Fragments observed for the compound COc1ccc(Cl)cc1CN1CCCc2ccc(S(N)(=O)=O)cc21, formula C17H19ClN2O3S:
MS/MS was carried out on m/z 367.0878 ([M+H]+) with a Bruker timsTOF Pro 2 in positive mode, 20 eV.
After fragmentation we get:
dominant, above 30% of base peak:
155.026 [C8H8ClO+]
intermediate, 5-30%:
225.070 [C10H13N2O2S+], 271.077, 350.062 [C17H17ClNO3S+]
minor, below 5%:
125.016 [C5H5N2S+], 211.055, 251.131, 286.100 [C17H17ClNO+]
Ion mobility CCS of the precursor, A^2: 182.9
